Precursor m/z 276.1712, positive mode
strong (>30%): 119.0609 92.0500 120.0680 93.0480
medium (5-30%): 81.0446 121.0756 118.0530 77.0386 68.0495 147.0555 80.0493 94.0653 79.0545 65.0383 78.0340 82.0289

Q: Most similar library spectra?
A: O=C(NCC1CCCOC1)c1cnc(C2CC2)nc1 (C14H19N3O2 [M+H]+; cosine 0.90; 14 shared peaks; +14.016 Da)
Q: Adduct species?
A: [M+H]+
Q: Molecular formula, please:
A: C15H21N3O2
Q: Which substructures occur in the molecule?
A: amide; methoxy; pyrimidine
Q: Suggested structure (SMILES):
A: COCC1(CCNC(=O)c2cnc(C3CC3)nc2)CC1
Q: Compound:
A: 2-cyclopropyl-N-{2-[1-(methoxymethyl)cyclopropyl]ethyl}pyrimidine-5-carboxamide
Q: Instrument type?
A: Bruker timsTOF Pro 2
Q: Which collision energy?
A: 60 eV
Q: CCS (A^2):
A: 170.9
